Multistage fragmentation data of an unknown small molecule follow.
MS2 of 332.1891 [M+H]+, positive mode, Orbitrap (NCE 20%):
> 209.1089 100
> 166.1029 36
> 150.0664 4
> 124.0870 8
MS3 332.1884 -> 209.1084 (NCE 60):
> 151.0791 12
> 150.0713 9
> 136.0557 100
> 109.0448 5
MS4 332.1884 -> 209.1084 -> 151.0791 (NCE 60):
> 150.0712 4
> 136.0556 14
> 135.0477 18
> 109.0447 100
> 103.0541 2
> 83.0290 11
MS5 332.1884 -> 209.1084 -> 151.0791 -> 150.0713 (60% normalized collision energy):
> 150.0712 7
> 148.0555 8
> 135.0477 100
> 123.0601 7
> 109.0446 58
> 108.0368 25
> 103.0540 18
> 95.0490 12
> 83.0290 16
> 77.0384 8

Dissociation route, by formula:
C17H23FN5O+ -(C6H9N3)-> C11H14FN2O+ -(C2H4NO)-> C9H10FN+ -(H)-> C9H9FN+
Formula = C17H22FN5O
Smiles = Cc1nccc(CNC(=O)NC(C)c2cc(F)ccc2N(C)C)n1
Name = 1-{1-[2-(dimethylamino)-5-fluorophenyl]ethyl}-3-[(2-methylpyrimidin-4-yl)methyl]urea
